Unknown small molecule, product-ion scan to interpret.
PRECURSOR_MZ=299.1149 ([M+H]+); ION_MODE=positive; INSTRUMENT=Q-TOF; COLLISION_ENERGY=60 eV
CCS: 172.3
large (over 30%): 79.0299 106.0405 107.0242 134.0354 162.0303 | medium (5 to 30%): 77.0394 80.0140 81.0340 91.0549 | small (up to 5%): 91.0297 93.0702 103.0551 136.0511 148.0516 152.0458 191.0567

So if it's [M+H]+, the molecule itself is 299.1149 - 1.0073 = 298.1076 Da.
Within 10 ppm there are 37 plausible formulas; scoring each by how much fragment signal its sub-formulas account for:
C12H15FN4O4 -0.4 ppm, 100%
C13H19N2O4P -2.1 ppm, 100%
C14H19ClN2O3 -2.7 ppm, 100%
C15H14N4O3 +3.5 ppm, 100%
C10H15ClN8O +6.3 ppm, 100%
Fragment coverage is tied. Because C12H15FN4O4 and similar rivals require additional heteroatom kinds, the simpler C15H14N4O3 is chosen (+3.5 ppm; RDBE 11).
Annotated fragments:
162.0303 C7H4N3O2+, loss of C8H11NO
134.0354 C6H4N3O+, loss of C9H11NO2
106.0405 C5H4N3+, loss of C10H11NO3
80.0140 C4H2NO+, loss of C11H13N3O2
77.0394 C6H5+, loss of C9H10N4O3
Putative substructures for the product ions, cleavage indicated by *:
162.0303 *C(=O)c1cnc2[nH]c(=O)[nH]c2c1
134.0354 *c1cnc2[nH]c(=O)[nH]c2c1
80.0140 *C(=O)N1CC(*)C1
The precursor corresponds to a C15H14N4O3 species with structure O=C(c1cnc2[nH]c(=O)[nH]c2c1)N1CC(Cc2ccoc2)C1.
